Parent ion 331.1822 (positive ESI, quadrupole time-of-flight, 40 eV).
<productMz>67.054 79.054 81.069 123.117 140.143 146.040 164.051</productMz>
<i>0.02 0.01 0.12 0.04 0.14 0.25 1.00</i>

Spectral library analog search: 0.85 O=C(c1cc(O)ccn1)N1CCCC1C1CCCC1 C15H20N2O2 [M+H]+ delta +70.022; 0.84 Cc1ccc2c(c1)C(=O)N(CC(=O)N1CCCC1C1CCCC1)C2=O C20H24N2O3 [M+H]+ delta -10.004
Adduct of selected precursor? [M+H]+
Molecular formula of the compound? C19H23FN2O2
What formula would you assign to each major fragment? 164.051 C9H7FNO+, 146.040 C9H5FN+, 140.143 C9H18N+, 123.117 C9H15+, 81.069 C6H9+
Moieties: amide; lactam; benzene ring; piperidine; aryl fluoride
Propose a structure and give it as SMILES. O=C1CC(C(=O)N2CCCC3CCCCC32)c2ccc(F)cc2N1
